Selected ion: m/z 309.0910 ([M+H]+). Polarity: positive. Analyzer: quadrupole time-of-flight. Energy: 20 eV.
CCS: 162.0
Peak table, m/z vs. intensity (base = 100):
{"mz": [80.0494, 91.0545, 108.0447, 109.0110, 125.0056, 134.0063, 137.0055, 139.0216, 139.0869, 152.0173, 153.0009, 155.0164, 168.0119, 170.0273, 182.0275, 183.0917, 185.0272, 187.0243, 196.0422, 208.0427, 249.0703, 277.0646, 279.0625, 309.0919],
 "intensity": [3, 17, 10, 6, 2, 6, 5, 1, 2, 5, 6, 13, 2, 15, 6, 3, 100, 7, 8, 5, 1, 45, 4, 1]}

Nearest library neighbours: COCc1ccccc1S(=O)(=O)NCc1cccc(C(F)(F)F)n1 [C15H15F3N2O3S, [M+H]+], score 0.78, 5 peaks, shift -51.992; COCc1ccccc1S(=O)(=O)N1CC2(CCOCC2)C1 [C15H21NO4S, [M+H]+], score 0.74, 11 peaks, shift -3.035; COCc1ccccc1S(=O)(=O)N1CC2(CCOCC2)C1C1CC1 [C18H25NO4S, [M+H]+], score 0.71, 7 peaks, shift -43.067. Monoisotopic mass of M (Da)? 308.0831. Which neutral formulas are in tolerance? C9H19F3N2O2S2 (-0.9 ppm), C14H16N2O4S (+2.1 ppm), C8H19Cl2FN4O3 (+6.2 ppm), C14H16F4OS (-6.7 ppm); 62 CHNOPSFCl formulas within 10 ppm. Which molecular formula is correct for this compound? C14H16N2O4S. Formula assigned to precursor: C14H17N2O4S+. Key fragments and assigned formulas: 277.0646 C13H13N2O3S+; 185.0272 C8H9O3S+; 91.0545 C7H7+. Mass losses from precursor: CH4O (methanol) to 277.0646. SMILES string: COCc1ccccc1S(=O)(=O)Nc1nocc1C1CC1.
